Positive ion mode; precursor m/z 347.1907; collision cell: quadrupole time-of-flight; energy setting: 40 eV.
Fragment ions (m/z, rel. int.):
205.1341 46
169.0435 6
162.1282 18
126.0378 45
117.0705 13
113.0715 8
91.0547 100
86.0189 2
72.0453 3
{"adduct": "[M+H]+", "formula": "C18H26N4OS", "smiles": "c1ccccc1CC(CNC(=O)NCc1nc(C)c(C)s1)N(C)C"}
